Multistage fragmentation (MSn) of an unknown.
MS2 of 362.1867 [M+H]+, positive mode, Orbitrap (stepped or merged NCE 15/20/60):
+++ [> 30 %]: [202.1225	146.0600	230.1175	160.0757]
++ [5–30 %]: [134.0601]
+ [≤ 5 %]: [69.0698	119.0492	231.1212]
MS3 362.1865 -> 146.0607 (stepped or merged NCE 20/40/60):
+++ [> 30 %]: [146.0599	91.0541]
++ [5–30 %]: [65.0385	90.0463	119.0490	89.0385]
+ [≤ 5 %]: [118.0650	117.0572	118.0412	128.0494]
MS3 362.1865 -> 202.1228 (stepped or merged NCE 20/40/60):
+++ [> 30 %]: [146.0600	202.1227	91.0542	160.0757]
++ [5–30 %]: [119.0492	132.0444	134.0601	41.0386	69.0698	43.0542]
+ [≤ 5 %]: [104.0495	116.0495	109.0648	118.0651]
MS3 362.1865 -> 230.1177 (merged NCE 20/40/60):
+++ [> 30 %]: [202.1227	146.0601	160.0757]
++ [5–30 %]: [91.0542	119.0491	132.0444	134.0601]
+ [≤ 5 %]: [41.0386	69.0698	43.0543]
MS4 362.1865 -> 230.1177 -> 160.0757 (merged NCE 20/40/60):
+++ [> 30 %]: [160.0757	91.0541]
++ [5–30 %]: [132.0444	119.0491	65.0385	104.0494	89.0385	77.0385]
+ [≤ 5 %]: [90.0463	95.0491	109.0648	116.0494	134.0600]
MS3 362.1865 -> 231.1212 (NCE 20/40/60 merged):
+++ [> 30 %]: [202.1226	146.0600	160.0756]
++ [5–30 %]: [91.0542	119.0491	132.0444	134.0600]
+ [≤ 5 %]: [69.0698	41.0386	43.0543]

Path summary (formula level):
C22H24N3O2+ -(C13H16N2O)-> C9H8NO+
C22H24N3O2+ -(C9H8N2O)-> C13H16NO+
C22H24N3O2+ -(C8H8N2)-> C14H16NO2+ -(C4H6O)-> C10H10NO+
Q: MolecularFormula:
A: C22H23N3O2
Q: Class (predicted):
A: Carboxylic acids and derivatives
Q: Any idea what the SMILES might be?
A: CC(C)CC(C(=O)Nc1ccc2[nH]ccc2c1)N1Cc2ccccc2C1=O
